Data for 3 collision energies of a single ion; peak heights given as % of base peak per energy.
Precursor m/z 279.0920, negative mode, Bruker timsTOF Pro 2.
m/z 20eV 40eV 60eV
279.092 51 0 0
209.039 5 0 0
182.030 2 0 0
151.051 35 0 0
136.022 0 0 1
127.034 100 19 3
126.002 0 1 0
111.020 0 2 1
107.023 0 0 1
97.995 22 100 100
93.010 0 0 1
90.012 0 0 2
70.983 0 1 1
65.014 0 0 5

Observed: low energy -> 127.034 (C5H7N2S-) base peak; high energy -> 97.995 (C3H2N2S-) base peak.
Q: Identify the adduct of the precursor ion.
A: [M-H]-
Q: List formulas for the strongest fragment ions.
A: 151.051 C7H7N2O2-, 127.034 C5H7N2S-, 97.995 C3H2N2S-
Q: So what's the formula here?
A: C12H16N4O2S
Q: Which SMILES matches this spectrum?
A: CCNc1ncc(C(=O)N2CC3CC2(C(N)=O)C3)s1
